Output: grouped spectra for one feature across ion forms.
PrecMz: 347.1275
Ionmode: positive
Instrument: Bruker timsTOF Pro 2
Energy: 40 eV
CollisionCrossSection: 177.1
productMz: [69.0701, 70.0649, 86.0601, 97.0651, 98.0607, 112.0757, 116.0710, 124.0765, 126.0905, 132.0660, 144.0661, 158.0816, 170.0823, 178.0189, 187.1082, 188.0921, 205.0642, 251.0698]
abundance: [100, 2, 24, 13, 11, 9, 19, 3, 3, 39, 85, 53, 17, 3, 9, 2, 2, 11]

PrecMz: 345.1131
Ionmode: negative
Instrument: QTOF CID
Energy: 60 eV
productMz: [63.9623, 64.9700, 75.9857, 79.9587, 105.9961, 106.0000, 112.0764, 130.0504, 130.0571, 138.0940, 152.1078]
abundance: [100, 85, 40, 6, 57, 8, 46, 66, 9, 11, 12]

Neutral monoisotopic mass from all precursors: 346.1202 from 347.1275 as [M+H]+, 346.1204 from 345.1131 as [M-H]-.
Molecular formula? C14H22N2O6S
Interpreted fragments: from the [M+H]+ precursor, 132.0660 C5H10NO3+; 116.0710 C5H10NO2+; 97.0651 C6H9O+; 86.0601 C4H8NO+; 69.0701 C5H9+
Can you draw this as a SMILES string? O=C(O)C1CN(S(=O)(=O)C2CN(C(=O)C3CCCC3)C2)CCO1
